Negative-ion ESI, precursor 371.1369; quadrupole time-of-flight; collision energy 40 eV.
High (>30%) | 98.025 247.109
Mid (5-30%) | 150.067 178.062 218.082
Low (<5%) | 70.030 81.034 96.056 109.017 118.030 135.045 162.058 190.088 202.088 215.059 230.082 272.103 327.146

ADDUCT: [M-H]-
NEUTRAL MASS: 372.1434
FORMULA: C18H20N4O5
PRECURSOR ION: C18H19N4O5-
FRAGMENTS: 327.146 C17H19N4O3-; 247.109 C13H15N2O3-; 230.082 C13H12NO3-; 218.082 C12H12NO3-; 178.062 C8H8N3O2-; 150.067 C7H8N3O-; 98.025 C4H4NO2-
NEUTRAL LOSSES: CO2 (carbon dioxide) to 327.146
NAME: 2-(3-{1-[(4-methoxyphenyl)methyl]-5-oxopyrrolidine-3-amido}-1H-pyrazol-1-yl)acetic acid
SMILES: COc1ccc(CN2CC(C(=O)Nc3ccn(CC(=O)O)n3)CC2=O)cc1
